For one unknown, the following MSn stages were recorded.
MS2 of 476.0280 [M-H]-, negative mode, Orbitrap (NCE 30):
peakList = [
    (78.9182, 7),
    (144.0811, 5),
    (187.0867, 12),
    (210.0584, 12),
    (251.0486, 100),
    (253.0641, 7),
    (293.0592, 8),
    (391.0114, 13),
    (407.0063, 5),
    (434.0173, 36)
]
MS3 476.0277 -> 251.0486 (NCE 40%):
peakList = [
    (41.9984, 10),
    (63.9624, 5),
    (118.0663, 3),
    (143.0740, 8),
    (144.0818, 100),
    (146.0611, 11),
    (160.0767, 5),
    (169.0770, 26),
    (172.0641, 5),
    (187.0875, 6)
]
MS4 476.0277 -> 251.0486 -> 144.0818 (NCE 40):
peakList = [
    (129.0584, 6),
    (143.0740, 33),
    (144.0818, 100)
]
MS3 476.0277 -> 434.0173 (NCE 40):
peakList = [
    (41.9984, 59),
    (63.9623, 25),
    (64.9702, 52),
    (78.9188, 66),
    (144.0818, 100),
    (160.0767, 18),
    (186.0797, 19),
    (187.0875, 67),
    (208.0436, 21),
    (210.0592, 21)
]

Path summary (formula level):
C20H19BrN3O4S- -(C9H8BrNO)-> C11H11N2O3S- -(CHNO3S)-> C10H10N-
C20H19BrN3O4S- -(C2H2O)-> C18H17BrN3O3S-
Elemental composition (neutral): C20H20BrN3O4S. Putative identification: N-[4-(3-{[(4-BROMOPHENYL)METHYL]SULFAMOYL}-4-METHYLPHENYL)-3-METHYL-1,2-OXAZOL-5-YL]ACETAMIDE. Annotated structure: CC(=O)Nc1onc(C)c1-c1ccc(C)c(S(=O)(=O)NCc2ccc(Br)cc2)c1.
